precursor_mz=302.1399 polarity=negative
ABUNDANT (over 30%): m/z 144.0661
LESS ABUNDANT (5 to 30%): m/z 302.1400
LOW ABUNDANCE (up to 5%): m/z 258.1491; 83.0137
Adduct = [M-H]-
Formula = C17H21NO4
Fragments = 144.0661 C6H10NO3-; 83.0137 C4H3O2-
Smiles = c1ccc2c(c1)CCCC2C(=O)N1CCOCC1CC(=O)O
Instrument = Bruker timsTOF Pro 2
Collision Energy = 20/40/60 eV combined
Ccs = 174.8
